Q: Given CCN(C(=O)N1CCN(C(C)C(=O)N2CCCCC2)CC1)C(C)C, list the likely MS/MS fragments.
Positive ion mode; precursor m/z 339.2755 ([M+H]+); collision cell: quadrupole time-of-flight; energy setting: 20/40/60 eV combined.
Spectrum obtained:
{"mz": [72.0448, 113.1079, 114.0917, 139.0871, 208.1810, 224.1759, 226.1919, 252.1715, 339.2762], "I": [28, 4, 25, 19, 3, 3, 54, 7, 100], "label": ["C3H6NO+", "C6H13N2+", "C6H12NO+", "C7H11N2O+", "C12H22N3+", "C12H22N3O+", "C12H24N3O+", "C13H22N3O2+", "C18H35N4O2+"]}
Collision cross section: 189.3
